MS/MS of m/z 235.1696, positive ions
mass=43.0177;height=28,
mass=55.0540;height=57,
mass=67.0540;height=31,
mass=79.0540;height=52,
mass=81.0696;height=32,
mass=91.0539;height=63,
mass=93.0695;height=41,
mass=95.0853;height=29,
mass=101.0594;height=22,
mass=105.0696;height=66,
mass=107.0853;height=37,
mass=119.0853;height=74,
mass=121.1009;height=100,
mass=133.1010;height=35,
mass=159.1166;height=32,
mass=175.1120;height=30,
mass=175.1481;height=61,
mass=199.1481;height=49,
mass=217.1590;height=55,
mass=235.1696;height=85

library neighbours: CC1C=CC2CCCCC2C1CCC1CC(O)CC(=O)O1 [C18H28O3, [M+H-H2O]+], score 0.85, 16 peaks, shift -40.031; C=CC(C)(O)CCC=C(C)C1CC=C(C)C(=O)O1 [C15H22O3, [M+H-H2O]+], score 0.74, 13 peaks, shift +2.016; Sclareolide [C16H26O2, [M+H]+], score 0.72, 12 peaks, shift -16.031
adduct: [M+H-H2O]+
formula: C15H24O3
fragments: 121.1009 C9H13+; 119.0853 C9H11+; 105.0696 C8H9+
class: Lipids and lipid-like molecules > Fatty Acyls > Fatty acids and conjugates
groups: carboxylic acid; ketone
name: (4S)-7-methylidene-10-oxo-4-(propan-2-yl)undec-5-enoic acid
smiles: C(CC(=O)O)C(C=CC(=C)CCC(C)=O)C(C)C
instrument: Orbitrap ID-X
collision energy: NCE 20/30/60 merged
